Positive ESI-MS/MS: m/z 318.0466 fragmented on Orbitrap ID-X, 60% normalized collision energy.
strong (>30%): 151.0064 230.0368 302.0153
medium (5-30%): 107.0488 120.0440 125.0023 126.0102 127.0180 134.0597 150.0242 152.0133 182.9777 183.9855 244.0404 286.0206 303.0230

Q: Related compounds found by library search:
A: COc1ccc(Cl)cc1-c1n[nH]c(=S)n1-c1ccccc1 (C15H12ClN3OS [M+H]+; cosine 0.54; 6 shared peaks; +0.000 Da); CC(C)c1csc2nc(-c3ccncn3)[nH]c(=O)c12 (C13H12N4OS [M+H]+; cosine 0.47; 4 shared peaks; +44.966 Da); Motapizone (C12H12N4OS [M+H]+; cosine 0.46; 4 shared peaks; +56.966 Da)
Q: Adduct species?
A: [M+H]+
Q: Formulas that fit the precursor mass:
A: C10H9F2N5O3S (-0.3 ppm), C15H12ClN3OS (+1.1 ppm), C7H16ClN5O3S2 (+3.2 ppm), C13H11N5OS2 (-3.7 ppm), C14H17Cl2NOS (-4.6 ppm); 34 CHNOPSFCl formulas within 5 ppm
Q: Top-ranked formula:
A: C15H12ClN3OS
Q: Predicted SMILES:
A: COc1ccccc1-c1n[nH]c(=S)n1-c1ccc(Cl)cc1
Q: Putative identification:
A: 4-(4-chlorophenyl)-5-(2-methoxyphenyl)-4H-1,2,4-triazole-3-thiol
